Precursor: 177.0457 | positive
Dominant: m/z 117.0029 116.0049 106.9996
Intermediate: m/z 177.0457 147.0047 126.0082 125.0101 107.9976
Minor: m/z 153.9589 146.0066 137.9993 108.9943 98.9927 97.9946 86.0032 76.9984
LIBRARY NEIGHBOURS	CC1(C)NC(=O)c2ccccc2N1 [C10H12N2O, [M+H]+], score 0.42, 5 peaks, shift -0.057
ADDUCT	[M+H-H2O]+
FORMULA	C9H7FN2O2
INSTRUMENT	Orbitrap ID-X
COLLISION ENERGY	NCE 20
